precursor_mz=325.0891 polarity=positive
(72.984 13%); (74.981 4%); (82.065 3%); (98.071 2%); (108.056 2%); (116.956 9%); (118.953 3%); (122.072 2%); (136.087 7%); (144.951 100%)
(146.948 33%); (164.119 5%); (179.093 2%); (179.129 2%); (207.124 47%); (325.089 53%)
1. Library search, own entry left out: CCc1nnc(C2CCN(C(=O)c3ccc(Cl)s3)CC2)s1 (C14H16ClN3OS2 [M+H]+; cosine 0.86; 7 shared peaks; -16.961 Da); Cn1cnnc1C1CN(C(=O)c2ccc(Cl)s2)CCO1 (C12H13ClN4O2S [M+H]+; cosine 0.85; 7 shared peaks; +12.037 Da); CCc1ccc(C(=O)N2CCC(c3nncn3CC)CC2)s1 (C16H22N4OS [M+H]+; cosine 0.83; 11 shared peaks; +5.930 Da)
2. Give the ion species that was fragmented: [M+H]+
3. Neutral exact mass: 324.0812
4. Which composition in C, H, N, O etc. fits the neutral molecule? C14H17ClN4OS
5. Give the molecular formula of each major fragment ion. 207.124 C10H15N4O+, 144.951 C5H2ClOS+, 116.956 C4H2ClS+
6. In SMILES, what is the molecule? CCn1cnnc1C1CCN(C(=O)c2ccc(Cl)s2)CC1
7. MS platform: Bruker timsTOF Pro 2
8. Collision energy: 20/40/60 eV combined
9. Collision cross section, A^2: 172.3
